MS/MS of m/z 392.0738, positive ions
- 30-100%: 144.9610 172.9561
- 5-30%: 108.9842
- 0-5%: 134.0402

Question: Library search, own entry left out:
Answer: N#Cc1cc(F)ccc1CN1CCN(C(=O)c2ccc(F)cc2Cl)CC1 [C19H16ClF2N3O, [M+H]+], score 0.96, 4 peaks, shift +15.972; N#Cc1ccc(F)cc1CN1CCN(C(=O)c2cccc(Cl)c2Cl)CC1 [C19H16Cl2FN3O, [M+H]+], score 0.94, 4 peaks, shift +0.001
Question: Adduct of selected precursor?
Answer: [M+H]+
Question: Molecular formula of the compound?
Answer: C19H16Cl2FN3O
Question: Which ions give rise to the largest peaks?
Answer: 172.9561 C7H3Cl2O+, 144.9610 C6H3Cl2+, 134.0402 C8H5FN+, 108.9842 C6H2Cl+
Question: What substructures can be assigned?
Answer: amide; tertiary amine; nitrile; benzene ring; piperazine; aryl fluoride; aryl chloride
Question: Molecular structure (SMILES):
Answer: N#Cc1c(F)cccc1CN1CCN(C(=O)c2c(Cl)cccc2Cl)CC1
Question: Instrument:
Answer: Bruker timsTOF Pro 2
Question: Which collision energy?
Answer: 60 eV
Question: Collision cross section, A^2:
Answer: 188.0
